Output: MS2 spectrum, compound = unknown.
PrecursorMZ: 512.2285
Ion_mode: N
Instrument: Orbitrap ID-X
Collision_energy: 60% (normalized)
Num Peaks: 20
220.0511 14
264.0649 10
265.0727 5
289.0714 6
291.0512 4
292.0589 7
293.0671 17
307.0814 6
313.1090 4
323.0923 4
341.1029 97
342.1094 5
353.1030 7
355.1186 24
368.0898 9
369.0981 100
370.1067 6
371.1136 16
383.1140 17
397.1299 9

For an [M-H]- ion, the uncharged species has mass 512.2285 + 1.0073 = 513.2358 Da.
Only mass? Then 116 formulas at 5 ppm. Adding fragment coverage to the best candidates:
C22H36FN7O2S2 +0.4 ppm, 53%
C23H40N5O2PS2 -0.6 ppm, 54%
C15H33F5N9O3P -1.2 ppm, 51%
C23H32N9O3P -1.6 ppm, 59%
C29H31N5O4 -3.6 ppm, 96%
Going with C29H31N5O4 here - most fragments fit it, -3.6 ppm off, RDBE 17.
MS2 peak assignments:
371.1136 C21H15N4O3-, loss of C8H15NO
369.0981 C21H13N4O3-, loss of C8H17NO
355.1186 C21H15N4O2-, loss of C8H15NO2
353.1030 C21H13N4O2-, loss of C8H17NO2
341.1029 C20H13N4O2-, loss of C9H17NO2
307.0814 C16H11N4O3-, loss of C13H19NO
289.0714 C16H9N4O2-, loss of C13H21NO2
Cleaved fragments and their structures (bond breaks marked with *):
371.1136 *Oc1cc2ncnc(Nc3ccc(NC(=O)c4ccccc4)cc3)c2cc1O*
369.0981 *Oc1cc2ncnc(Nc3ccc(NC(=O)c4ccccc4)cc3)c2cc1O*
307.0814 *Oc1cc2ncnc(Nc3ccc(NC(*)=O)cc3)c2cc1OC
289.0714 *C(=O)Nc1ccc(Nc2ncnc3cc(*)c(OC)cc23)cc1
Best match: c12cc(OC)c(OCCCN3CCOCC3)cc1ncnc2Nc1ccc(NC(=O)c2ccccc2)cc1 [C29H31N5O4]
Positional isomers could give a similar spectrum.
